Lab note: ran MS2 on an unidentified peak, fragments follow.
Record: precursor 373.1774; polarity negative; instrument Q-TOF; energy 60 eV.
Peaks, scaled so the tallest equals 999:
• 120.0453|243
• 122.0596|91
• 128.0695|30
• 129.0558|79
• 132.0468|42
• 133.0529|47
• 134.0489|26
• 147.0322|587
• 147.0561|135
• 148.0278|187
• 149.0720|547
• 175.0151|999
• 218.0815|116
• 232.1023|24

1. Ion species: [M-H]-
2. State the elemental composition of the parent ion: C20H25N2O5-
3. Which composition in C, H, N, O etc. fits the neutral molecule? C20H26N2O5
4. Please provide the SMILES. O=C(Nc1cccc2c1OCCN2C(=O)C1CCOCC1)C1CCOCC1
5. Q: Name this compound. N-[4-(oxane-4-carbonyl)-3,4-dihydro-2H-1,4-benzoxazin-8-yl]oxane-4-carboxamide
